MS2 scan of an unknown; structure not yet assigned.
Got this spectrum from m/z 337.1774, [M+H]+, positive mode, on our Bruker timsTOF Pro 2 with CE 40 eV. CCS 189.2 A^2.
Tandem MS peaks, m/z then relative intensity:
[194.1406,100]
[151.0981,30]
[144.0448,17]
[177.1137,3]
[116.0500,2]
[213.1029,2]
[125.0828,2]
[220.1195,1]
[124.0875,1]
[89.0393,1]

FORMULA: C18H20N6O
SMILES: c12ccccc1cc(C(=O)N1CCN(c3cc(C)nc(N)n3)CC1)[nH]2
